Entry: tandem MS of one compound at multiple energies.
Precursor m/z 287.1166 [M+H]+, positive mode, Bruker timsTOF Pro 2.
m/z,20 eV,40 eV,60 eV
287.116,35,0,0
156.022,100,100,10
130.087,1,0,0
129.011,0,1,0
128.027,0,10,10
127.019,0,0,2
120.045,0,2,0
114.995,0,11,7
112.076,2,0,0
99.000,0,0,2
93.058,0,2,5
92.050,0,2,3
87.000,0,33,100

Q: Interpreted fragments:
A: 156.022 C7H7ClNO+; 128.027 C6H7ClN+
Q: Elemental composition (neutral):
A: C13H19ClN2O3
Q: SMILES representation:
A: COc1ncc(CN2CCC(O)C(CO)C2)cc1Cl
Q: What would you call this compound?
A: 1-[(5-chloro-6-methoxypyridin-3-yl)methyl]-3-(hydroxymethyl)piperidin-4-ol
